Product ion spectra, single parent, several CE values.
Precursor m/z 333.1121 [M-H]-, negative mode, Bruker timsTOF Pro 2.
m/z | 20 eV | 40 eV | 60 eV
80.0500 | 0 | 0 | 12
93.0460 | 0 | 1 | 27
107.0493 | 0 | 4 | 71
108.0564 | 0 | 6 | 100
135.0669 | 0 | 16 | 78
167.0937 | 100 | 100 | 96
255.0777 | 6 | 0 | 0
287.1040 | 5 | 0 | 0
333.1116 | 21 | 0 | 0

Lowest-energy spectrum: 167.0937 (C7H11N4O-) on top. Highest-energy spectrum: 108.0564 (C5H6N3-) on top.
Main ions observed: 167.0937 C7H11N4O-; 135.0669 C6H7N4-; 108.0564 C5H6N3-; 93.0460 C5H5N2-; 80.0500 C5H6N-
What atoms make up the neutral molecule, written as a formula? C16H19ClN4O2
Q: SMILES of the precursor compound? COC1CN(C(=O)Cc2ccc(C)cc2Cl)CC1c1c[nH]nn1
Identity: 2-(2-chloro-4-methylphenyl)-1-[(3S,4S)-3-methoxy-4-(1H-1,2,3-triazol-4-yl)pyrrolidin-1-yl]ethan-1-one
